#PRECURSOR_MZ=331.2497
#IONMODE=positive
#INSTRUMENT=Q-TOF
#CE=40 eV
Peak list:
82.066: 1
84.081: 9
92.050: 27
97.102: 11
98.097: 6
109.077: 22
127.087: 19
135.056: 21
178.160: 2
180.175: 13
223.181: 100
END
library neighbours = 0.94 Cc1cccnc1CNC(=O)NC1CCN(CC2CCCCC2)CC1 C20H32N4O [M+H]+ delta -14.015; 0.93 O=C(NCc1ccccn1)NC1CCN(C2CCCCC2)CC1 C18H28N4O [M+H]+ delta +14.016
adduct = [M+H]+
neutral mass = 330.2420
candidate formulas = C19H30N4O (+1.4 ppm), C17H35N2O2P (-3.6 ppm), C18H34O5 (+5.4 ppm), C19H35FOS (+9.6 ppm); 11 CHNOPSFCl formulas within 10 ppm
formula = C19H30N4O
fragments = 223.181 C13H23N2O+; 180.175 C12H22N+; 135.056 C7H7N2O+; 127.087 C6H11N2O+; 109.077 C6H9N2+; 97.102 C7H13+; 92.050 C6H6N+; 84.081 C5H10N+
smiles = O=C(NCc1ccccn1)NC1CCN(CC2CCCCC2)CC1
